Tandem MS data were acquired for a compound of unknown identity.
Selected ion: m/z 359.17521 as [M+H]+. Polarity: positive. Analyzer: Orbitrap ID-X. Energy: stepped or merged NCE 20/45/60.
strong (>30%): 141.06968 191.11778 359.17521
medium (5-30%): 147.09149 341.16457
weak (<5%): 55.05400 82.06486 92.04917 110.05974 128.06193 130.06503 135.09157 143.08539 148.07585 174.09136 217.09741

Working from [M+H]+: M = 359.17521 - 1.0073 = 358.1679 Da.
31 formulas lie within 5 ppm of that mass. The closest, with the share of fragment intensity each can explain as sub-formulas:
C23H22N2O2 -0.5 ppm, 100%
C13H20F2N8O2 +0.6 ppm, 100%
C14H24FN6O2P -0.9 ppm, 100%
Fragment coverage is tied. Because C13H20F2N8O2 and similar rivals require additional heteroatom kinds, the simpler C23H22N2O2 is chosen (-0.5 ppm; RDBE 14).
Fragment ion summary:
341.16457 C23H21N2O+, loss of water (H2O)
191.11778 C11H15N2O+, loss of C12H8O
174.09136 C11H12NO+, loss of C12H11NO
147.09149 C9H11N2+, loss of C14H12O2
141.06968 C11H9+, loss of C12H14N2O2
92.04917 C6H6N+, loss of C17H17NO2
82.06486 C5H8N+, loss of C18H15NO2
Taken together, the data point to O=C(Cc1cccc2ccccc12)Nc1cccc(N2CCCCC2=O)c1 (C23H22N2O2).
